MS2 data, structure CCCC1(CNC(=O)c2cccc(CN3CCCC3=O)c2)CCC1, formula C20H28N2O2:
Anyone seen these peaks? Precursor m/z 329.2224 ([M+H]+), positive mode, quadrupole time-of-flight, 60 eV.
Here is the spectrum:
strong (>30%): 119.0498 [C8H7O+] 91.0546 [C7H7+]
medium (5-30%): 98.0606 [C5H8NO+] 106.0655 [C7H8N+] 134.0609 [C8H8NO+] 131.0734 [C9H9N+] 118.0657 [C8H8N+] 174.0923 [C11H12NO+] 117.0706 [C9H9+] 130.0656 [C9H8N+]
weak (<5%): 146.0968 [C10H12N+] 105.0343 [C7H5O+] 129.0701 [C10H9+] 77.0389 [C6H5+] 202.0866 [C12H12NO2+] 117.0582 [C8H7N+] 79.0546 [C6H7+] 89.0390 [C7H5+] 144.0815 [C10H10N+] 107.0496 [C7H7O+]
Ion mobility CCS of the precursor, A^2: 184.3
